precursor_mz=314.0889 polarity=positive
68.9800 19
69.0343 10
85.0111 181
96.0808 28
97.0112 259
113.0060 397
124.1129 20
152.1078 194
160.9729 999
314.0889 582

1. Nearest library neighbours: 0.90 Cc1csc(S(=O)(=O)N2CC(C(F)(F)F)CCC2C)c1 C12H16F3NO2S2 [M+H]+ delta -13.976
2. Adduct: [M+H-H2O]+
3. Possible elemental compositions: C14H21NO4S2 (+3.0 ppm), C17H12F3N3O (-3.2 ppm), C9H14ClF4N7 (-4.1 ppm), C13H14N7O2P (-7.5 ppm), C9H17Cl2F2N7 (+9.5 ppm); 67 CHNOPSFCl formulas within 10 ppm
4. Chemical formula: C14H21NO4S2
5. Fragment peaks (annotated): 160.9729 C5H5O2S2+; 152.1078 C9H14NO+; 97.0112 C5H5S+; 85.0111 C4H5S+
6. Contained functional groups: carboxylic acid, sulfonamide, piperidine, thiophene
7. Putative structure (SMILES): Cc1csc(S(=O)(=O)N2CCCCC2CCCC(=O)O)c1
8. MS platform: Bruker timsTOF Pro 2
9. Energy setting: stepped 20/40/60 eV
10. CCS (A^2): 167.8
